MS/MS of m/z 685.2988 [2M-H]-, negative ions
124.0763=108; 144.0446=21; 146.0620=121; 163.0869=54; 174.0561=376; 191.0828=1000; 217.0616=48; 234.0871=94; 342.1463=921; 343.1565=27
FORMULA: C18H21N3O4
PRECURSOR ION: C36H41N6O8-
RDBE: 10
GROUPS: lactam, urea, benzene ring, furan
SMILES: c1cc2c(cc1C(C)NC(=O)NC(C)c1ccc(C)o1)NC(=O)CO2
INSTRUMENT: Bruker timsTOF Pro 2
COLLISION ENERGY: 60 eV
CCS: 260.9
